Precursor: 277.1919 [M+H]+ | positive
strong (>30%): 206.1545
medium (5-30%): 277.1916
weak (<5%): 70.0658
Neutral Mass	276.1838
Formula	C16H24N2O2
Diagnostic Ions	70.0658 = pyrrolinium (proline/pyrrolidine immonium)
Name	(2R)-2-amino-1-[3-(3-phenylpropoxy)pyrrolidin-1-yl]propan-1-one
Smiles	CC(N)C(=O)N1CCC(OCCCc2ccccc2)C1
Instrument	Bruker timsTOF Pro 2
Collision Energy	20 eV
Ccs	161.8
